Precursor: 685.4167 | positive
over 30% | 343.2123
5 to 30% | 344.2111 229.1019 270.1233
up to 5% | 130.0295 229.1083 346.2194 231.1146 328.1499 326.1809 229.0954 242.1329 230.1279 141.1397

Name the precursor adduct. [2M+H]+
What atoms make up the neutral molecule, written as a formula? C19H26N4O2
What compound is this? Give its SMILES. n1(CC(C)C)nc(C(=O)N2CC(CN)CC2C)c2ccccc2c1=O
So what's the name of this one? 4-[4-(aminomethyl)-2-methylpyrrolidine-1-carbonyl]-2-(2-methylpropyl)-1,2-dihydrophthalazin-1-one
Instrument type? Bruker timsTOF Pro 2
Energy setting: stepped 20/40/60 eV
Collision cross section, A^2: 257.1
